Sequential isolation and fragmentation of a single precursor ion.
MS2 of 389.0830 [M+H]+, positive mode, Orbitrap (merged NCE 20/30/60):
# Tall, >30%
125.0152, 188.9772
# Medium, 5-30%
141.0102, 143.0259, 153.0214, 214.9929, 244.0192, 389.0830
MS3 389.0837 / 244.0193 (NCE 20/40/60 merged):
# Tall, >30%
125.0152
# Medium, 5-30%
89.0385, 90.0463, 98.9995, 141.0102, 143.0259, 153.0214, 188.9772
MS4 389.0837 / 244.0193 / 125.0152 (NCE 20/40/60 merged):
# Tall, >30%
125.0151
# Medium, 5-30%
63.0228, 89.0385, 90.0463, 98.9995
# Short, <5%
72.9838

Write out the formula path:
C18H18ClN4O2S+, minus C8H7N3 gives C10H11ClNO2S+, minus C3H5NO2S gives C7H6Cl+
Q: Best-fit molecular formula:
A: C18H17ClN4O2S
Q: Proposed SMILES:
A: Cc1ccc(Cl)cc1S(=O)(=O)N1CC(n2cc(-c3ccccc3)nn2)C1
